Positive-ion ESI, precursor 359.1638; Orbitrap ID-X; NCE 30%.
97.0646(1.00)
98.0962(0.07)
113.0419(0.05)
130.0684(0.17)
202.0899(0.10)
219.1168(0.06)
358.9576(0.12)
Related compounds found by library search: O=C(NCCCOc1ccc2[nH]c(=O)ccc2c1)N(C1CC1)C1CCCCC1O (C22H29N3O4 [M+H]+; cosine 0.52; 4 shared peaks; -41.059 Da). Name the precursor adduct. [M+H]+. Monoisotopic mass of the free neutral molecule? 358.1562. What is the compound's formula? C16H26N2O5S. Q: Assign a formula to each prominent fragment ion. 219.1168 C9H19N2O2S+; 202.0899 C9H16NO2S+; 130.0684 C6H12NS+; 98.0962 C6H12N+; 97.0646 C6H9O+.
